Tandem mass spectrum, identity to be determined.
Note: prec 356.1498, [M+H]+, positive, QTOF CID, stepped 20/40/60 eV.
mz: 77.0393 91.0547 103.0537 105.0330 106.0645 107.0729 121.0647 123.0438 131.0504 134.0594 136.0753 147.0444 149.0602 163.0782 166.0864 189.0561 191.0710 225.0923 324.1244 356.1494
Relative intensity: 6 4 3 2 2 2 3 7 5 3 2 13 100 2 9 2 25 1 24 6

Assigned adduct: [M+H]+. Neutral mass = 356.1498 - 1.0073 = 355.1425 Da.
At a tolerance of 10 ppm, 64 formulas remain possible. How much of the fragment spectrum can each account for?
C13H21N7O3S -0.4 ppm, 100%
C20H21NO5 +1.6 ppm, 99%
C17H22FNO6 -1.7 ppm, 100%
C18H18FN5O2 -5.4 ppm, 100%
Candidate C20H21NO5 preferred (+1.6 ppm, RDBE 11); candidates such as C13H21N7O3S achieve the same coverage only with more heteroatom kinds.
Identify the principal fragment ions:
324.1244 C19H18NO4+, loss of methanol (CH4O)
191.0710 C11H11O3+, loss of C9H11NO2
166.0864 C9H12NO2+, loss of C11H10O3
149.0602 C9H9O2+, loss of C11H13NO3
147.0444 C9H7O2+, loss of C11H15NO3
123.0438 C7H7O2+, loss of C13H15NO3
77.0393 C6H5+, loss of C14H17NO5; phenyl
Pretty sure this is COC(=O)c1ccc(C)c(NC(=O)CCc2ccc3c(c2)OCCO3)c1 - formula checks out as C20H21NO5.
